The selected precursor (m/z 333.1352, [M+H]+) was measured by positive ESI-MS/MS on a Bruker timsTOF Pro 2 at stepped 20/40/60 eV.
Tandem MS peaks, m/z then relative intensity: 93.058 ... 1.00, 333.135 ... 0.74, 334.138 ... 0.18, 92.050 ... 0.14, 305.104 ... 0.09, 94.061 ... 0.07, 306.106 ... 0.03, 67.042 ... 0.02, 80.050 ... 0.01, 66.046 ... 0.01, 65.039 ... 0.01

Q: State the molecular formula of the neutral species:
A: C19H16N4O2
Q: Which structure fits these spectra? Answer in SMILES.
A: c1(COc2cccc(-c3noc(C4(C#N)CCC4)n3)c2)cccnc1
